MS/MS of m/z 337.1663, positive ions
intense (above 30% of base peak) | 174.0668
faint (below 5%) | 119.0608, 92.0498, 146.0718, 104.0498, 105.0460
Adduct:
[M+H]+
Candidate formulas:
C19H20N4O2 (+1.2 ppm), C17H25N2O3P (-3.7 ppm), C14H20F4N4O (+5.1 ppm), C12H17FN10O (+5.8 ppm); 45 CHNOPSFCl formulas within 10 ppm
MolecularFormula:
C19H20N4O2
Formula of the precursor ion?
C19H21N4O2+
How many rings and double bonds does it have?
12
Annotation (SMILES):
Cn1ncc(C(=O)N2CCC(Oc3ccccc3)C2)c1-n1cccc1
Which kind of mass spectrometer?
Bruker timsTOF Pro 2
CE:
40 eV
Collision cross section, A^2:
181.2
